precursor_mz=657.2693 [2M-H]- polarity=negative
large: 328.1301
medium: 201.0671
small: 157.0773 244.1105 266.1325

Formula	C17H19N3O4
Precursor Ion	C34H37N6O8-
Smiles	Cc1nn(-c2ccccc2)cc1C(=O)N1CCOC(CC(=O)O)C1
Instrument	Bruker timsTOF Pro 2
Collision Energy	40 eV
Ccs	242.7
